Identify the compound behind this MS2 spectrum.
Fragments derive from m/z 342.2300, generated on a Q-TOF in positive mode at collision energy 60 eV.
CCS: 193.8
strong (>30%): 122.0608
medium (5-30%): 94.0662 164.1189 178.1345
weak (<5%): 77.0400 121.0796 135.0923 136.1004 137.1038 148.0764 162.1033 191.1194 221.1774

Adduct [M+H]+ -> M = 342.2300 - 1.0073 = 341.2227 Da
The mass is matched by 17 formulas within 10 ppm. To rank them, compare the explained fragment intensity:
C13H32FN5O2S -9.8 ppm, 100%
C16H28FN5O2 +0.1 ppm, 99%
C17H32N3O2P -1.4 ppm, 99%
C19H27N5O +3.4 ppm, 97%
Result: C19H27N5O (+3.4 ppm, RDBE 9). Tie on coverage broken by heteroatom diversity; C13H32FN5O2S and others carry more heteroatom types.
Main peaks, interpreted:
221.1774 C12H21N4+, loss of C7H7NO
191.1194 C11H15N2O+, loss of C8H13N3
178.1345 C10H16N3+, loss of C9H12N2O
164.1189 C9H14N3+, loss of C10H14N2O
162.1033 C9H12N3+, loss of C10H16N2O
136.1004 C8H12N2+, loss of C11H16N3O
122.0608 C7H8NO+, loss of C12H20N4
94.0662 C6H8N+, loss of C13H20N4O
Give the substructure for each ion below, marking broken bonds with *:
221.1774 *N1CCN(c2cc(C)nc(C(C)C)n2)CC1
191.1194 *CCN(CC*)C(=O)c1ccc(C)n1C
136.1004 *c1cc(C)nc(C(C)C)n1
122.0608 *C(=O)c1ccc(C)n1C
Solution: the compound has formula C19H27N5O and SMILES C(C)(C)c1nc(C)cc(N2CCN(C(=O)c3ccc(C)n3C)CC2)n1.
